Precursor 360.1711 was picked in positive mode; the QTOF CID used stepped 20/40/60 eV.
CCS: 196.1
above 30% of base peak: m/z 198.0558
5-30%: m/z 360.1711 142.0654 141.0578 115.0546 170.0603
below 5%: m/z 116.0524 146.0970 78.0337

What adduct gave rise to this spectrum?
[M+H]+
Molecular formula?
C22H21N3O2
What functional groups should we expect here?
amide; primary amine; benzene ring; pyridine; pyrrolidine
Q: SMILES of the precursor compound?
NC1CN(C(=O)c2ccc(Oc3cccnc3)cc2)CC1c1ccccc1
